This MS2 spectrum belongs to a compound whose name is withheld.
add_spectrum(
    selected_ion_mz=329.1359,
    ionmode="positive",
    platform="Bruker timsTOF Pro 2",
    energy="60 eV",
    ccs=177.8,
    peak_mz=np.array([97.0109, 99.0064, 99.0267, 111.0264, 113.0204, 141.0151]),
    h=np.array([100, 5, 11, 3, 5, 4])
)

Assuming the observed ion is [M+H]+, M is 329.1359 - 1.0073 = 328.1286 Da.
Formula: C15H24N2O2S2, +2.1 ppm, RDBE 5 (one of 55 candidates at 10 ppm).
Proposed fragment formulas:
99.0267 C5H7S+, loss of C10H18N2O2S
97.0109 C5H5S+, loss of C10H20N2O2S
Structure: CC(C)CC(NC(=O)NCC1(O)CCSC1)c1cccs1 (C15H24N2O2S2).
